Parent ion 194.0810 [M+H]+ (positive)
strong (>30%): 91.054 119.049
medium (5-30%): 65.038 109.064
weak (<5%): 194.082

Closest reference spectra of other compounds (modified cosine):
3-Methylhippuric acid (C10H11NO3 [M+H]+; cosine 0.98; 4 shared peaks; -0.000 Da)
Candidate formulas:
C8H13F2NS (+0.2 ppm), C10H11NO3 (-0.9 ppm), C5H12ClN5O (+3.6 ppm)
Which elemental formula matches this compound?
C10H11NO3
Interpreted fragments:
119.049 C8H7O+, 91.054 C7H7+
Total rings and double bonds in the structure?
6
Structural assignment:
OC(=O)CNC(=O)c1ccc(C)cc1
Identity:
4-Methylhippuric acid
MS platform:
Orbitrap ID-X
Which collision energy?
stepped or merged NCE 15/20/60
